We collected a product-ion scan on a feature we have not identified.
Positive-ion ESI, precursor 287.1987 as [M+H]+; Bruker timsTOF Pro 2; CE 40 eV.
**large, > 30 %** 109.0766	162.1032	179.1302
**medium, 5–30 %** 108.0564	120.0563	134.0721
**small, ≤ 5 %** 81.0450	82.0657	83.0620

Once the [M+H]+ adduct is accounted for, M = 287.1987 - 1.0073 = 286.1914 Da.
Candidates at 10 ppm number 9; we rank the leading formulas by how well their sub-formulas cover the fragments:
C15H22N6 +2.9 ppm, 99%
C12H23FN6O -1.1 ppm, 52%
C12H26N6S -8.9 ppm, 52%
C14H27ClN4 -3.5 ppm, 32%
C14H26N2O4 +7.6 ppm, 32%
The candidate C15H22N6 wins on explained fragment intensity; error +2.9 ppm, RDBE 8.
Fragment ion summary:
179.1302 C9H15N4+, loss of C6H8N2
162.1032 C9H12N3+, loss of C6H11N3
134.0721 C7H8N3+, loss of C8H15N3
120.0563 C6H6N3+, loss of C9H17N3
109.0766 C6H9N2+, loss of C9H14N4
108.0564 C5H6N3+, loss of C10H17N3
82.0657 C5H8N+, loss of C10H15N5
81.0450 C4H5N2+, loss of C11H18N4
The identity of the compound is CC(NC1CCCN(c2cccnn2)C1)c1ccnn1C, formula C15H22N6.
